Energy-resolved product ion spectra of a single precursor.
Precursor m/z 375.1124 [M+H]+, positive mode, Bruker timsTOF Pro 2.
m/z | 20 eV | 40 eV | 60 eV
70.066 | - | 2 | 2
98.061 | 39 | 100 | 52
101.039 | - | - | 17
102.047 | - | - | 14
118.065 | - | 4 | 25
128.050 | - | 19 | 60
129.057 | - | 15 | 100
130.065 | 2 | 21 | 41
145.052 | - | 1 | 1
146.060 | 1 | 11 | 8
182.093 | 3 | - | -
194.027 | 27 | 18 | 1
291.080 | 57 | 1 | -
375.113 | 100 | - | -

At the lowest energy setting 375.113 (C17H19N4O4S+) is the base peak; at the highest, 129.057 (C9H7N+) is.
1. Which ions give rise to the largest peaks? 291.080 C14H15N2O3S+; 194.027 C9H8NO2S+; 130.065 C9H8N+; 129.057 C9H7N+; 128.050 C9H6N+; 98.061 C5H8NO+
2. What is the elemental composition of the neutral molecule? C17H18N4O4S
3. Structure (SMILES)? Cc1noc(C2C(C)OCCN2S(=O)(=O)c2cnc3ccccc3c2)n1
